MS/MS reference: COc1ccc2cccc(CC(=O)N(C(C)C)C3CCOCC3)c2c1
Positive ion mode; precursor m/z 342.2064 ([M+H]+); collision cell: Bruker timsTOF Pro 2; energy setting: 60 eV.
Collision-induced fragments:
pico 115.055 intens. 34 [C9H7+], pico 128.063 intens. 423 [C10H8+], pico 141.070 intens. 72 [C11H9+], pico 156.058 intens. 201 [C11H8O+], pico 171.081 intens. 1000 [C12H11O+]
CCS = 183.2
